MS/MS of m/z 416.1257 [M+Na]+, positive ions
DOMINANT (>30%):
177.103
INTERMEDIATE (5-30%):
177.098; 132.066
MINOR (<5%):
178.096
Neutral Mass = 393.1358
Formula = C18H23N3O5S
Fragments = 178.096 C9H12N3O+; 177.103 C10H13N2O+
Smiles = COc1ccc(S(=O)(=O)NCc2ccc(N3CCOCC3)nc2)cc1OC
Instrument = Bruker timsTOF Pro 2
Collision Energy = 40 eV
Ccs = 195.2
